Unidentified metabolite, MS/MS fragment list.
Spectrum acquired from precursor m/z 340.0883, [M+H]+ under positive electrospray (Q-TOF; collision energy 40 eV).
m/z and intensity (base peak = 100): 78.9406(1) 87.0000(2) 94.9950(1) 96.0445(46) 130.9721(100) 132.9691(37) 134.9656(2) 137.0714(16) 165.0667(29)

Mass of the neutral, [M+H]+ basis: 340.0883 - 1.0073 = 339.0810 Da
91 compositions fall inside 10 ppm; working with C15H18ClN3O2S (+0.6 ppm; RDBE 8).
Interpreting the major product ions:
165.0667 C8H9N2O2+, loss of C7H10ClNS
137.0714 C7H9N2O+, loss of C8H10ClNOS
130.9721 C5H4ClS+, loss of C10H15N3O2
96.0445 C5H6NO+, loss of C10H13ClN2OS
Cleavage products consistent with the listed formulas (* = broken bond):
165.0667 *C(=O)Cc1c(C)nc(C)[nH]c1=O
137.0714 *Cc1c(C)nc(C)[nH]c1=O
130.9721 *Cc1ccc(Cl)s1
96.0445 *CC(=O)N(C*)CC
The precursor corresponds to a C15H18ClN3O2S species with structure CCN(Cc1ccc(Cl)s1)C(=O)Cc1c(C)nc(C)[nH]c1=O.
